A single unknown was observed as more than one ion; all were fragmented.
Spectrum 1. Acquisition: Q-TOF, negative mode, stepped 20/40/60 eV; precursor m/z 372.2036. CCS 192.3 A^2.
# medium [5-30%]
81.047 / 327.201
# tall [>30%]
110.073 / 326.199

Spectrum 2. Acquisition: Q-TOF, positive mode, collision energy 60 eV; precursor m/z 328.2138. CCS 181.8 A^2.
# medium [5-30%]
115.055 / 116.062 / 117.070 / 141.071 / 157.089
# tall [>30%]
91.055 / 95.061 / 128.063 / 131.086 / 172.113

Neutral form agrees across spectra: 327.2054 from 372.2036 as [M+HCOO]-, 327.2065 from 328.2138 as [M+H]+.
Which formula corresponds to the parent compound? C18H25N5O. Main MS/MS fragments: from the [M+HCOO]- precursor, 326.199 C18H24N5O-; 110.073 C5H8N3-; 81.047 C4H5N2-. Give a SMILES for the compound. c1ccccc1C1CN(C)CC1CNC(=O)NCc1cc(C)n[nH]1.
